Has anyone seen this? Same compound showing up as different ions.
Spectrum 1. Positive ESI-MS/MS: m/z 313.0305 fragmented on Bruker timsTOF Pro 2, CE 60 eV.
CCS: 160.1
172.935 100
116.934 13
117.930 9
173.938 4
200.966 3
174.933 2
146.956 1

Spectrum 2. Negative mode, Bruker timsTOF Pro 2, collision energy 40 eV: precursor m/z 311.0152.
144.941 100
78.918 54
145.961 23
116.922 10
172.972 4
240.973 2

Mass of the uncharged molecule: 312.0232 from 313.0305 as [M+H]+; 312.0225 from 311.0152 as [M-H]-.
{"formula": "C11H13BrN4O2", "fragments": "from the [M-H]- precursor, 172.972 C5H6BrN2-; 144.941 C3H2BrN2-; 78.918 Br-", "smiles": "CCc1cnc(NC(=O)c2c(Br)cnn2CC)o1"}
